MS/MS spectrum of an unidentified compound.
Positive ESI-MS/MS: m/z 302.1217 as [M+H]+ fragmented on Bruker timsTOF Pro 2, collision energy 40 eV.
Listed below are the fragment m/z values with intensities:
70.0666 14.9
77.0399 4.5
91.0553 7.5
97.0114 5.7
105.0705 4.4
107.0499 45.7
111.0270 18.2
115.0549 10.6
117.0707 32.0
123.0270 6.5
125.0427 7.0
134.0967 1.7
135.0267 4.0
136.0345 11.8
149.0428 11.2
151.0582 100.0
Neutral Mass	301.1136
Fragments	151.0582 C9H11S+; 149.0428 C9H9S+; 136.0345 C8H8S+; 125.0427 C7H9S+; 111.0270 C6H7S+; 107.0499 C7H7O+; 91.0553 C7H7+; 70.0666 C4H8N+
Diagnostic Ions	91.0553 = benzyl/tropylium; 77.0399 = phenyl; 70.0666 = pyrrolinium (proline/pyrrolidine immonium)
Formula	C17H19NO2S
Groups	amide, phenol, benzene ring, pyrrolidine, thiophene
Smiles	Cc1ccc(C2CCCN2C(=O)Cc2cccc(O)c2)s1
